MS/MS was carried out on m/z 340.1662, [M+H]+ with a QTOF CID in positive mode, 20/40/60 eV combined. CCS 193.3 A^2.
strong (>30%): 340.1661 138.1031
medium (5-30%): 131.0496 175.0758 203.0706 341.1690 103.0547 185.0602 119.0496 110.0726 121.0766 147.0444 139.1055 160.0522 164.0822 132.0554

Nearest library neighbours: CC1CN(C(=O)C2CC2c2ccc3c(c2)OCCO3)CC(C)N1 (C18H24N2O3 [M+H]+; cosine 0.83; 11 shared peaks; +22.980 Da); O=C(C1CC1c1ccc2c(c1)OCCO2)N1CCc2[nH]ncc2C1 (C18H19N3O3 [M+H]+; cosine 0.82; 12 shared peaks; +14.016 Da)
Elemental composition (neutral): C19H21N3O3
Give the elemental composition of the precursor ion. C19H22N3O3+
Formula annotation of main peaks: 175.0758 C11H11O2+; 138.1031 C7H12N3+; 131.0496 C9H7O+
Give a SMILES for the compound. Cn1nc2c(c1NC(=O)C1CC1c1ccc3c(c1)OCCO3)CCC2
